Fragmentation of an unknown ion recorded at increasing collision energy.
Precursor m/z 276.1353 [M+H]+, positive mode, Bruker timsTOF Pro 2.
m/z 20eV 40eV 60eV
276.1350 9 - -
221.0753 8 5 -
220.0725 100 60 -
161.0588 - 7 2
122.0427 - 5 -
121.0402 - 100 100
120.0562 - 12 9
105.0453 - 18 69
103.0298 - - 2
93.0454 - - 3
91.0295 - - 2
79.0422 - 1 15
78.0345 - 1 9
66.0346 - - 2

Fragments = 220.0725 C10H10N3O3+, 120.0562 C6H6N3+, 79.0422 C5H5N+
Formula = C14H17N3O3
Smiles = n1c(-c2cccnc2)noc1CCC(=O)OC(C)(C)C
